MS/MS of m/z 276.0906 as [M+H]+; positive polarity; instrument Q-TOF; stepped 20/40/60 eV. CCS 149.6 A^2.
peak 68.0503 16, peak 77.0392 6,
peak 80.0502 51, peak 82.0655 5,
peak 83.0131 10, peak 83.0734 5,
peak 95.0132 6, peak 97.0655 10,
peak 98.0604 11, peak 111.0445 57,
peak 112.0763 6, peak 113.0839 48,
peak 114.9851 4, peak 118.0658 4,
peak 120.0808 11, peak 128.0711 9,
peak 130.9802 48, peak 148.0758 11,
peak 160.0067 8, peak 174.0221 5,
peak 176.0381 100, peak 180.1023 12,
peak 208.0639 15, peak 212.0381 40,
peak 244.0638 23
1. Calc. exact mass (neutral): 275.0827
2. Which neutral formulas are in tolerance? C11H17NO5S (+2.1 ppm), C6H18ClN5O3S (+5.2 ppm), C8H15F2NO7 (+6.1 ppm), C9H11F6N3 (-8.7 ppm), C10H18N3O2PS (-8.8 ppm); 31 CHNOPSFCl formulas within 10 ppm
3. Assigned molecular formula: C11H17NO5S
4. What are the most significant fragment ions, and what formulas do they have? 176.0381 C6H10NO3S+, 111.0445 C6H7O2+, 80.0502 C5H6N+
5. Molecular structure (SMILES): COCC1CC(OC)CN1S(=O)(=O)c1ccco1
